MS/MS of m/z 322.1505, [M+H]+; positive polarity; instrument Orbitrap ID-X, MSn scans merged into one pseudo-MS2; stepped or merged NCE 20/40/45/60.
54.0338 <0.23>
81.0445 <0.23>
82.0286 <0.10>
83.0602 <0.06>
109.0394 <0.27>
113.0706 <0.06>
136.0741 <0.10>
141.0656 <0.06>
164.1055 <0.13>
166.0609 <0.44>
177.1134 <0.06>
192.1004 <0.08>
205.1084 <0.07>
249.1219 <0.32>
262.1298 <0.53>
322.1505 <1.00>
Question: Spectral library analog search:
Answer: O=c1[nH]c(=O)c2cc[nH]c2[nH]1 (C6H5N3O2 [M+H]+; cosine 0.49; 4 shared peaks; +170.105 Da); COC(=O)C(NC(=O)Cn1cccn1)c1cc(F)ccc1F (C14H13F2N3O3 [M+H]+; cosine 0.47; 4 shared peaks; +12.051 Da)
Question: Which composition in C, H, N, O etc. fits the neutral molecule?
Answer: C14H19N5O4
Question: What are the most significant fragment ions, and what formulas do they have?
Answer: 262.1298 C12H16N5O2+, 136.0741 C6H8N4+, 54.0338 C3H4N+
Question: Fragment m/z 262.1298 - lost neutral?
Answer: C2H4O2
Question: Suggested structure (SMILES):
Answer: COC(=O)Cn1c(N2CCCC2)nc2c1c(=O)n(C)c(=O)n2C
